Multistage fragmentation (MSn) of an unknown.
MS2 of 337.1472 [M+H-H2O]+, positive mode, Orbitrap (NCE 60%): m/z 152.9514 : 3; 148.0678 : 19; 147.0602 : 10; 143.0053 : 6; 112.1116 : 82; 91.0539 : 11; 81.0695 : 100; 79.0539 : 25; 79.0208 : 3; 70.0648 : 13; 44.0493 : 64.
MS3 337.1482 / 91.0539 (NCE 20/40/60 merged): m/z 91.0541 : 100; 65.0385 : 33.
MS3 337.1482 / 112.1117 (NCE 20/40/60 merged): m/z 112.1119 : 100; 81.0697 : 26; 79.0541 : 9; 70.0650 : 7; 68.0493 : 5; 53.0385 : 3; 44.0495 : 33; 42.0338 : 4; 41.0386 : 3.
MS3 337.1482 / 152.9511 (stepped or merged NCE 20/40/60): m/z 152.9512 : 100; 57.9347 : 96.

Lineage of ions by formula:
C18H23ClFN2O+, minus C11H16ClFN2O gives C7H7+
C18H23ClFN2O+, minus C11H9ClFNO gives C7H14N+
{"formula": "C18H24ClFN2O2", "smiles": "CN(CC1(O)CCCC1)C(=O)NC1CC(c2ccc(F)c(Cl)c2)C1"}
